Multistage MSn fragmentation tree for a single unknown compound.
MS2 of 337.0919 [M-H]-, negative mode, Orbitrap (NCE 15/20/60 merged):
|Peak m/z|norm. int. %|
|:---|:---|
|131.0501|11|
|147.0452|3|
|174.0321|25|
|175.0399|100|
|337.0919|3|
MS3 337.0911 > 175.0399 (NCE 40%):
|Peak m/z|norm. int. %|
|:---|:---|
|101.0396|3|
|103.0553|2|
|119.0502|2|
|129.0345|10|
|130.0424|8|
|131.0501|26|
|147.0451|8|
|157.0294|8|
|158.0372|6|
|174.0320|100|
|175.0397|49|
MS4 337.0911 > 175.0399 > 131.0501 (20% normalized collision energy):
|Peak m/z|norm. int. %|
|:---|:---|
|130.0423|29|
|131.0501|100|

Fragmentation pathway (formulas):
C16H17O8- -(C6H10O5)-> C10H7O3- -(CO2)-> C9H7O-
1. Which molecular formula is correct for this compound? C16H18O8
2. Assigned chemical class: Carbohydrates and carbohydrate conjugates
3. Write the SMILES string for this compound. c12c(O)cccc1c(O)ccc2OC1OC(CO)C(O)C(O)C1O
4. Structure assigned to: alpha-Hydrojuglone 4-glucoside
